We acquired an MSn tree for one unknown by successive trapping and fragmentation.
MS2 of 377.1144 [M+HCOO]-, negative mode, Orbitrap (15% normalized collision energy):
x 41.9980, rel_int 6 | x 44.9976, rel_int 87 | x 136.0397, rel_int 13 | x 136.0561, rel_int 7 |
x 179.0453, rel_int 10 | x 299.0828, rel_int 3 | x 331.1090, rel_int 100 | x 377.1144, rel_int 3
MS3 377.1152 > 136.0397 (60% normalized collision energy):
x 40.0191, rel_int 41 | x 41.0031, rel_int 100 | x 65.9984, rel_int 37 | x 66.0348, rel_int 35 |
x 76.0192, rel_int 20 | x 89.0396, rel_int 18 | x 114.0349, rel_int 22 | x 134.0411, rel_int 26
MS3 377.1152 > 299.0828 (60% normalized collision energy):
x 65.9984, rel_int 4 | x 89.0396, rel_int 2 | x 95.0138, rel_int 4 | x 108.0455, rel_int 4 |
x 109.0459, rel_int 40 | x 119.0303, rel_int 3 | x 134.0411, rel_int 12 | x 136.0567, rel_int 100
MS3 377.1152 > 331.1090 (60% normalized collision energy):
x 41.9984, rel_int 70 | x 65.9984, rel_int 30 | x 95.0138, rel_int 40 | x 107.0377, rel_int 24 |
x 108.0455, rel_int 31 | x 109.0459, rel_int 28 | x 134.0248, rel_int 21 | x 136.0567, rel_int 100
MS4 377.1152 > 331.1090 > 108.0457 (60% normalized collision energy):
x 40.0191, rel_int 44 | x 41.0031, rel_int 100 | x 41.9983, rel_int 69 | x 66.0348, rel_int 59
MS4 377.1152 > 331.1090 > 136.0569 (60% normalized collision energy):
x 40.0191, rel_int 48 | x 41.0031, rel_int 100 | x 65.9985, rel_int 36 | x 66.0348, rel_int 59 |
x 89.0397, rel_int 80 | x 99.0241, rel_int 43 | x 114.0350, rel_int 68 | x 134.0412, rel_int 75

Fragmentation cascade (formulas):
C18H18FN2O6- -(C11H12FNO4)-> C7H6NO2-
C18H18FN2O6- -(C2H6O3)-> C16H12FN2O3-
C18H18FN2O6- -(CH2O2)-> C17H16FN2O4- -(C11H10FNO3)-> C6H6NO-
C18H18FN2O6- -(CH2O2)-> C17H16FN2O4- -(C9H9NO4)-> C8H7FN-
{"formula": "C17H17FN2O4", "smiles": "COC(CNC(=O)Nc1ccc2c(c1)OCO2)c1cccc(F)c1"}
